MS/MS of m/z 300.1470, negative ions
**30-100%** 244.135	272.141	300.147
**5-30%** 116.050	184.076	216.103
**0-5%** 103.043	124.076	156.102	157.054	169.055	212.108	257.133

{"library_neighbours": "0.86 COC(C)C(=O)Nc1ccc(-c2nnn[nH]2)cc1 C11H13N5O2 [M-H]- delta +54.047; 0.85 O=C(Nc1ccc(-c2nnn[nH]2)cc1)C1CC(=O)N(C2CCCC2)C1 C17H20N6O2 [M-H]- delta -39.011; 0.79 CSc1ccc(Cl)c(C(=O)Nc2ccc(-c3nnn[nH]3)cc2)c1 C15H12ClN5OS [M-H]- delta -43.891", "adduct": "[M-H]-", "candidate_formulas": "C15H19N5O2 (+1.3 ppm), C12H25F2NO3S (+6.5 ppm), C10H25FN3O4P (-8.0 ppm); 23 CHNOPSFCl formulas within 10 ppm", "formula": "C15H19N5O2", "groups": "amide, methoxy, benzene ring", "smiles": "c1cc(NC(=O)C2(CCOC)CCC2)ccc1-c1nnn[nH]1", "instrument": "Bruker timsTOF Pro 2", "collision_energy": "stepped 20/40/60 eV", "ccs": "184.8"}
